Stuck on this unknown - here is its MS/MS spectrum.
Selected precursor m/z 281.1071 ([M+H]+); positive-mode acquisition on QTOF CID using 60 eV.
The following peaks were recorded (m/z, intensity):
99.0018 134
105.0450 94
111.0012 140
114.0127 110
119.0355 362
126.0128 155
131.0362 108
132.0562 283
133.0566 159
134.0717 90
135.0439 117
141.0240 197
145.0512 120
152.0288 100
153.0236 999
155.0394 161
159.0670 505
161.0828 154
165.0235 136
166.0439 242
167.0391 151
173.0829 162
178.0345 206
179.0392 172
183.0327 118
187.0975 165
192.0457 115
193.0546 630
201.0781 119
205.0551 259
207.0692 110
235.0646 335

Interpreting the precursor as [M+H]+ gives M = 281.1071 - 1.0073, i.e. 280.0998 Da.
Note: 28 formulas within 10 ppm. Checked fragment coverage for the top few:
C12H16N4O2S +1.5 ppm, 100%
C10H18FN2O4P +3.6 ppm, 89%
C14H14F2N2O2 -9.0 ppm, 92%
C12H13FN4O3 +9.5 ppm, 91%
In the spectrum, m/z 235.0646 is attributed to C10H11N4OS+ from C12H16N4O2S, which C14H14F2N2O2 cannot reproduce.
Formula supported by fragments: C12H16N4O2S, +1.5 ppm, RDBE 7.
Reading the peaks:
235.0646 C10H11N4OS+, loss of C2H6O
205.0551 C9H9N4S+, loss of C3H8O2
193.0546 C8H9N4S+, loss of C4H8O2
159.0670 C8H7N4+, loss of C4H10O2S
153.0236 C5H5N4S+, loss of C7H12O2
132.0562 C7H6N3+, loss of C5H11NO2S
119.0355 C5H3N4+, loss of C7H14O2S
Assign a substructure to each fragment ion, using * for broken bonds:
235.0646 *CCCN(C*)c1ncnc2c1NC(=O)CS2
All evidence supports C12H16N4O2S with the connectivity OC1(C)CCCN(c2ncnc3c2NC(=O)CS3)C1.
